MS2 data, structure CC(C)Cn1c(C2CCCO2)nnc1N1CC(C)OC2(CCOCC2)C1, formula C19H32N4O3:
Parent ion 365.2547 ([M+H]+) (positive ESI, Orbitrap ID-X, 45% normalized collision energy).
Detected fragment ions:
strong (>30%): 177.1134 195.1239 213.1346
medium (5-30%): 57.0697 69.0696 97.0645 165.1133 269.1973 309.1927 365.2539
weak (<5%): 67.0541 291.1816
